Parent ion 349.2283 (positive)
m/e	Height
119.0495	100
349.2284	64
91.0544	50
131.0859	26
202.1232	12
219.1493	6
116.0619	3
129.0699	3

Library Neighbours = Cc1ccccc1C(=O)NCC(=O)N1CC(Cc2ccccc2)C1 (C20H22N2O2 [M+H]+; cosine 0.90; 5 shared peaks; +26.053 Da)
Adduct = [M+H]+
Neutral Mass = 348.2202
Formula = C23H28N2O
Fragments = 131.0859 C10H11+, 119.0495 C8H7O+, 91.0544 C7H7+
Diagnostic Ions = 91.0544 = benzyl/tropylium
Rdbe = 11
Smiles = Cc1ccc(C(=O)N2CCC(NC3CCc4ccccc4C3)CC2)cc1
Instrument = Bruker timsTOF Pro 2
Collision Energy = 20/40/60 eV combined
Ccs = 185.5
